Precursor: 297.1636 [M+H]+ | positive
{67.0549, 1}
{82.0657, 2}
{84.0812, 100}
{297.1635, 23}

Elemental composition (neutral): C15H24N2O2S. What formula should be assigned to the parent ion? C15H25N2O2S+. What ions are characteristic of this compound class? 84.0812 = tetrahydropyridinium (piperidine type). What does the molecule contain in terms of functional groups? secondary amine, sulfonamide, benzene ring, piperidine. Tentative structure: CC(C)c1ccccc1S(=O)(=O)N(C)C1CCNCC1. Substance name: N-methyl-N-(piperidin-4-yl)-2-(propan-2-yl)benzene-1-sulfonamide. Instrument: Bruker timsTOF Pro 2. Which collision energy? stepped 20/40/60 eV. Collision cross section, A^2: 168.5.
